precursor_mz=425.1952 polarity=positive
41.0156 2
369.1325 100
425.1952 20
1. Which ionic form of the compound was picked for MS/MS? [M+H]+
2. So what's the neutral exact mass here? 424.1886
3. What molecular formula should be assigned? C25H28O6
4. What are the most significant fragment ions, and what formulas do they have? 369.1325 C21H21O6+
5. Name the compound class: Benzopyrans
6. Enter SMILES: COc1cc2oc3cc(O)c(CC=C(C)C)c(O)c3c(=O)c2c(CC=C(C)C)c1OC
7. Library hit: Cowaxanthone B
8. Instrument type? Orbitrap ID-X
9. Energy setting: NCE 20
